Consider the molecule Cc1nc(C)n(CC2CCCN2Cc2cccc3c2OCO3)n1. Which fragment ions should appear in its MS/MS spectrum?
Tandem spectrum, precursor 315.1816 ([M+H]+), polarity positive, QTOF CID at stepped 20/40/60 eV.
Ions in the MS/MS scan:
Medium (5 to 30%)	77.039 [C6H5+],79.055 [C6H7+],105.034 [C7H5O+],232.109
Strong (over 30%)	135.045 [C8H7O2+],218.118 [C13H16NO2+],315.182 [C17H23N4O2+]
CCS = 171.6
